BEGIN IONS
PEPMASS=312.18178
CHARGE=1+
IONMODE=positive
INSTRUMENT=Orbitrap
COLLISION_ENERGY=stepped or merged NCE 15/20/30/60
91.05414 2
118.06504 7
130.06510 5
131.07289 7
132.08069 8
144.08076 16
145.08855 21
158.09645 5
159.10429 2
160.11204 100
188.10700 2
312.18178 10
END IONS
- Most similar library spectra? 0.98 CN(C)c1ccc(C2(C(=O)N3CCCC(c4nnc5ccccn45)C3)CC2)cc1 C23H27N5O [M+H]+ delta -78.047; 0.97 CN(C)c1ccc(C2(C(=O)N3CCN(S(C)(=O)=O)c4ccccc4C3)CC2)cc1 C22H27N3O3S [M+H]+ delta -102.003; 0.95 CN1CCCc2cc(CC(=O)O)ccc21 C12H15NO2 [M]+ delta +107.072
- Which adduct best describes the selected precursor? [M+H]+
- Identify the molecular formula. C17H21N5O
- For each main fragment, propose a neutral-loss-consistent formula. 160.11204 C11H14N+, 145.08855 C10H11N+, 144.08076 C10H10N+, 132.08069 C9H10N+, 131.07289 C9H9N+
- Give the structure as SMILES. C1C(n2cncn2)CN1C(=O)C1(c2ccc(N(C)C)cc2)CC1
